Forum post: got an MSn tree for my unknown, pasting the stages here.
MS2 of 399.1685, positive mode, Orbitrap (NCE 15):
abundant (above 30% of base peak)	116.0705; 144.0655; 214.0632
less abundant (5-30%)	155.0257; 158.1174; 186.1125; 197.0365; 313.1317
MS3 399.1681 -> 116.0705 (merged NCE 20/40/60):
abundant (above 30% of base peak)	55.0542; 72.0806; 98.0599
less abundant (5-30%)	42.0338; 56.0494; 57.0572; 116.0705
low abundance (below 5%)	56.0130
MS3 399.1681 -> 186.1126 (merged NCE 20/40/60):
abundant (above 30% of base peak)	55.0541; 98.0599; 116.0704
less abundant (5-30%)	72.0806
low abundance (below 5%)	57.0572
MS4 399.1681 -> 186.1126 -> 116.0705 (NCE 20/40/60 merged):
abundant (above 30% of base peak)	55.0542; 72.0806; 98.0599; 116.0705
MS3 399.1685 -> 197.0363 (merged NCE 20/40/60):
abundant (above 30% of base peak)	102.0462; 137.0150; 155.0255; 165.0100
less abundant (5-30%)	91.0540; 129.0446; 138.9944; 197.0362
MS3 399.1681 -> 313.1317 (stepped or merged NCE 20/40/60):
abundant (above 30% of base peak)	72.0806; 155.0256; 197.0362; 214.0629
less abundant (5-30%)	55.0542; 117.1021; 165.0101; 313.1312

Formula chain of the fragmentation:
C19H28ClN2O5+ -(C14H18ClNO3)-> C5H10NO2+
C19H28ClN2O5+ -(C10H12ClNO2)-> C9H16NO3+ -(C4H6O)-> C5H10NO2+
C19H28ClN2O5+ -(C9H18N2O3)-> C10H10ClO2+
C19H28ClN2O5+ -(C4H6O2)-> C15H22ClN2O3+
Adduct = [M+H]+
Formula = C19H27ClN2O5
Name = (S,S)-Valifenalate
Smiles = COC(=O)CC(NC(=O)C(NC(=O)OC(C)C)C(C)C)c1ccc(Cl)cc1
